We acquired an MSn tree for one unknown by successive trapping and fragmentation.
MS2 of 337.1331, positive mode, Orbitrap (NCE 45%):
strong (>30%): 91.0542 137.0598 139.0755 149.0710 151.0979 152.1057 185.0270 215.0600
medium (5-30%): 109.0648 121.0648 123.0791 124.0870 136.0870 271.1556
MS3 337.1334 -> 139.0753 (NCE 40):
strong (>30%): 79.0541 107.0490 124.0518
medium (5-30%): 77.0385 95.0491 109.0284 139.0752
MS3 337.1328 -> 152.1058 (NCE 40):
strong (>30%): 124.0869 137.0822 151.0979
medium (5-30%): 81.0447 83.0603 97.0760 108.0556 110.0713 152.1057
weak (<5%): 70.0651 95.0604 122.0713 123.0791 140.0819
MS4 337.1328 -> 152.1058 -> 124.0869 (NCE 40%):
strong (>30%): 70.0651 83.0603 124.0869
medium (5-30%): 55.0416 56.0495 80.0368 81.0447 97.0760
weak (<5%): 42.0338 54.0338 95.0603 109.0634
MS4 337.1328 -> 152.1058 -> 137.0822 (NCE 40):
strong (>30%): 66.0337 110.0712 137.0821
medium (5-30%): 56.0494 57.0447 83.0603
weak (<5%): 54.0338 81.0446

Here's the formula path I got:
C15H21N4O3S+ -(C8H9O3S)-> C7H12N4+ -(CH2N)-> C6H10N3+
C15H21N4O3S+ -(C8H9O3S)-> C7H12N4+ -(CH3)-> C6H9N4+
1. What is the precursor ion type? [M+H]+
2. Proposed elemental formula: C15H20N4O3S
3. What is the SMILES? COc1ccc(S(=O)(=O)NCc2nccc(N(C)C)n2)cc1C
